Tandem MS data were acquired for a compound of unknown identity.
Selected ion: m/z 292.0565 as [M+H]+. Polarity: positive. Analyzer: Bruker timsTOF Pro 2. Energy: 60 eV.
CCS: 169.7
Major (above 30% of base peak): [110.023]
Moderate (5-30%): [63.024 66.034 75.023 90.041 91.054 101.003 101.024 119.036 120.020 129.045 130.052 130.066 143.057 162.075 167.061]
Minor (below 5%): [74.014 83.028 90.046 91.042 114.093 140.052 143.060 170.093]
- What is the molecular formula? C12H9N3O6
- 2D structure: Cc1cc(C(=O)Nc2cc(C(=O)O)cc([N+](=O)[O-])c2)no1
